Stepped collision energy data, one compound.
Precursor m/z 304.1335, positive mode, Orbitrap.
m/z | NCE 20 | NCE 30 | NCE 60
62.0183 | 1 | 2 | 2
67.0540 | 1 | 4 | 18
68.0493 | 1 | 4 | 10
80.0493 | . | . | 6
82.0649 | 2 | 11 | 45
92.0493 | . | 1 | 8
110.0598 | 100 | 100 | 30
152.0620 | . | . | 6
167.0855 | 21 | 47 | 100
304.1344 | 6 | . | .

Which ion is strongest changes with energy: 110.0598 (C6H8NO+) at the low end, 167.0855 (C13H11+) at the high end.
{"adduct": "[M+H-H2O]+", "formula": "C20H19NO3", "smiles": "c1cc(-c2ccccc2)ccc1CC(=O)NCC(O)c1ccoc1"}
